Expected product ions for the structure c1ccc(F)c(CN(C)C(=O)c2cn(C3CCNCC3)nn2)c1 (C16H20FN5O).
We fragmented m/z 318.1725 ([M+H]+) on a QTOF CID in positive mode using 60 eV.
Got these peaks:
dominant: m/z 109.045 [C7H6F+]
intermediate: m/z 84.081 [C5H10N+] 83.030 82.065 [C5H8N+] 121.045 [C8H6F+]
minor: m/z 101.039 [C8H5+] 136.055 [C8H7FN+] 89.039
CCS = 175.5
